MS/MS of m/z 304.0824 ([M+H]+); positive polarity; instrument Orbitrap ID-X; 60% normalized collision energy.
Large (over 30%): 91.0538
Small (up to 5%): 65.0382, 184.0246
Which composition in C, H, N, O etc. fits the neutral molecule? C16H17NOS2. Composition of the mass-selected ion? C16H18NOS2+. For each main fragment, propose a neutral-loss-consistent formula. 91.0538 C7H7+. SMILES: CSc1cc(C)n(Cc2ccccc2)c(=S)c1C(C)=O.
